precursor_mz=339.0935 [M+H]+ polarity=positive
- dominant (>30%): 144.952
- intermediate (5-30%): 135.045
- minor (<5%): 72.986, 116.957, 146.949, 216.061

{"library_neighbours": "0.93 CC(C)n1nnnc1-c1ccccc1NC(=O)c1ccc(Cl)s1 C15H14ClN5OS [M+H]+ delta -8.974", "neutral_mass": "338.0856", "formula": "C16H19ClN2O2S", "precursor_ion": "C16H20ClN2O2S+", "fragments": "144.952 C5H2ClOS+", "rdbe": "8", "smiles": "CN(C)C(CNC(=O)c1ccc(Cl)s1)c1ccc(OC)cc1", "instrument": "Bruker timsTOF Pro 2", "collision_energy": "40 eV", "ccs": "180.1"}
